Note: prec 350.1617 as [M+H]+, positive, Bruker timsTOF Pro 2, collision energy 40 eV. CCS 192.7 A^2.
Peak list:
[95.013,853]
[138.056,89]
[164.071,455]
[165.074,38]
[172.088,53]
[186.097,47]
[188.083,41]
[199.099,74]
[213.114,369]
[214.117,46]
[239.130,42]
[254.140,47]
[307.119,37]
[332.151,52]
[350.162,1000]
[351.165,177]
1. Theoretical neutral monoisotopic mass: 349.1539
2. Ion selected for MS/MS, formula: C19H20N5O2+
3. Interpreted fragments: 332.151 C19H18N5O+, 254.140 C14H16N5+, 213.114 C12H13N4+, 199.099 C11H11N4+, 172.088 C10H10N3+, 164.071 C9H10NO2+, 138.056 C7H8NO2+, 95.013 C5H3O2+
4. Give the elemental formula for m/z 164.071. C9H10NO2+
5. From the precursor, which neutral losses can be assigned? H2O (water) to 332.151
6. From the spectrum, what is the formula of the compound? C19H19N5O2
7. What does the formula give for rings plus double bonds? 13
8. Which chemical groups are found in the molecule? amide; aniline nitrogen; pyridine; piperazine; furan; pyrimidine
9. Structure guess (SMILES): Cc1cc(N2CCN(C(=O)c3ccco3)CC2)nc(-c2ccncc2)n1
